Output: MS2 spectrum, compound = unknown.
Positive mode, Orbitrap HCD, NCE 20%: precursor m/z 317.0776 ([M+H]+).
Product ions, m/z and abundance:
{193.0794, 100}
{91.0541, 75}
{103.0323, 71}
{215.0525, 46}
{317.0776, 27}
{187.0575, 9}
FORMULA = C16H16N2OS2
SMILES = O=C(Cc1cccs1)N1CCN=C1SCc1ccccc1
